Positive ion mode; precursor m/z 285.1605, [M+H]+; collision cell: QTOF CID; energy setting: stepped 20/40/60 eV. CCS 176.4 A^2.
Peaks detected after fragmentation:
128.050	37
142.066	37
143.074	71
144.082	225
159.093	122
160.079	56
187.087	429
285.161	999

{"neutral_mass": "284.1525", "precursor_ion": "C17H21N2O2+", "fragments": "187.087 C11H11N2O+; 159.093 C10H11N2+; 144.082 C10H10N+", "formula": "C17H20N2O2", "rdbe": "9", "groups": "amide, alcohol, benzene ring, pyridine", "smiles": "Cc1cc(C(=O)NC2CCC(O)CC2)c2ccccc2n1", "name": "2-methyl-N-[(1r,4r)-4-hydroxycyclohexyl]quinoline-4-carboxamide"}
